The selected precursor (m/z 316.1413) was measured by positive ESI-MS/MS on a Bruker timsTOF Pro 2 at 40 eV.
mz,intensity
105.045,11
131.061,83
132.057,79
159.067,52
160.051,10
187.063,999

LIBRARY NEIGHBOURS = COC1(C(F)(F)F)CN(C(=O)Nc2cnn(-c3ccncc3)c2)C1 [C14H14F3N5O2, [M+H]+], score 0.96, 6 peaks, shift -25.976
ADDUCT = [M+H]+
NEUTRAL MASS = 315.1331
FORMULA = C15H17N5O3
GROUPS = carboxylic acid, urea, pyridine, piperidine, pyrazole
SMILES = O=C(O)C1CCCN(C(=O)Nc2cnn(-c3ccncc3)c2)C1
